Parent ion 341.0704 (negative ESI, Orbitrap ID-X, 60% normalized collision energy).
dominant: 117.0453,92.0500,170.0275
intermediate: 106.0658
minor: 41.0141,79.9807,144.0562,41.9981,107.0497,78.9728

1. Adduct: [M-H]-
2. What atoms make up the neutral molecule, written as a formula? C16H14N4O3S
3. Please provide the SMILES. Cc1ccc(S(=O)(=O)NC(=O)c2cnn(-c3ccccc3)n2)cc1
